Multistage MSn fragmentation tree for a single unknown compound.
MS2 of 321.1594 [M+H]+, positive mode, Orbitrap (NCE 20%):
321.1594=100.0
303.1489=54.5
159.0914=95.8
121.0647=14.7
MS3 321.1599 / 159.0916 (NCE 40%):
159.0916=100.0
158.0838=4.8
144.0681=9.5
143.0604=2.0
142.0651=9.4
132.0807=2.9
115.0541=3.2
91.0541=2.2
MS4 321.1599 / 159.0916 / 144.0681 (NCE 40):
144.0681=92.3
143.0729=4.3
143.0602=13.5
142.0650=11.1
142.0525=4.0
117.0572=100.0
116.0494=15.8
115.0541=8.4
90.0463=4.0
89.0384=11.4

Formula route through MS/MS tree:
C20H21N2O2+, minus C10H10O2 gives C10H11N2+, minus CH3 gives C9H8N2+
{"formula": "C20H20N2O2", "smiles": "COc1ccc(CCC(=O)Nc2cccc3ccc(C)nc23)cc1"}
